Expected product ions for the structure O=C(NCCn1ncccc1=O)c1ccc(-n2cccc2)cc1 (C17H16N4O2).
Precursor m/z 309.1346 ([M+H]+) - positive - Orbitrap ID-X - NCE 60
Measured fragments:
Tall (> 30 %): [115.054 142.065 [C10H8N+] 170.060 [C11H8NO+]]
Short (≤ 5 %): [118.065 [C8H8N+] 123.055 [C6H7N2O+] 141.057 [C10H7N+] 146.060 [C9H8NO+] 160.076 213.103 [C13H13N2O+]]
